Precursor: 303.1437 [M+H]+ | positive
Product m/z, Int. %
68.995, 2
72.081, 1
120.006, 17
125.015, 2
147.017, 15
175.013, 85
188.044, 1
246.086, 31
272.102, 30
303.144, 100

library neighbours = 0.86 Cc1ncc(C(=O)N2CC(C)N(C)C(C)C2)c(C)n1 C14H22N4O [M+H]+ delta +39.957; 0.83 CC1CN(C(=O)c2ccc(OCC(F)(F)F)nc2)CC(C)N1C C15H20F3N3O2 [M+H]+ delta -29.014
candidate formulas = C11H22F3N2O2P (-2.2 ppm), C9H23ClN4O5 (+2.4 ppm), C13H17F3N4O (+3.2 ppm), C11H14N10O (+4.0 ppm), C8H24ClN6O2P (-7.5 ppm); 33 CHNOPSFCl formulas within 10 ppm
formula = C13H17F3N4O
fragments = 272.102 C12H13F3N3O+, 246.086 C10H11F3N3O+, 175.013 C6H2F3N2O+
neutral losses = CH5N (methylamine) to 272.102
smiles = CC1CN(C(=O)c2cnc(C(F)(F)F)nc2)CC(C)N1C
instrument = Bruker timsTOF Pro 2
collision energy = stepped 20/40/60 eV
ccs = 173.6
